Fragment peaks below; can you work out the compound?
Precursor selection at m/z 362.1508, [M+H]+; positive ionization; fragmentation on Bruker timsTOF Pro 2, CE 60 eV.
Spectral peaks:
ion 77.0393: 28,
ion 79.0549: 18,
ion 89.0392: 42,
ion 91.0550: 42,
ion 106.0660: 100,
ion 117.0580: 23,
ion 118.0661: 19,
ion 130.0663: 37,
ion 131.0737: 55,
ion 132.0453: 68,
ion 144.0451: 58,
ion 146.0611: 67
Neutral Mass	361.1426
Precursor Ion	C21H20N3O3+
Diagnostic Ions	91.0550 = benzyl/tropylium; 77.0393 = phenyl
Formula	C21H19N3O3
Rdbe	14
Groups	amide, benzene ring, pyridine
Smiles	O=C(NCc1cccc(NC(=O)C2CC2)c1)c1cc2ccccc2c(=O)[nH]1
